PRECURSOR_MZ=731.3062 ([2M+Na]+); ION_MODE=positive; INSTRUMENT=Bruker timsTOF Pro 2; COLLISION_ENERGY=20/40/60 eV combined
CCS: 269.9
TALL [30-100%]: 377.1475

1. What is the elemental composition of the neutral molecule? C20H22N2O4
2. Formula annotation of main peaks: 377.1475 C20H22N2NaO4+
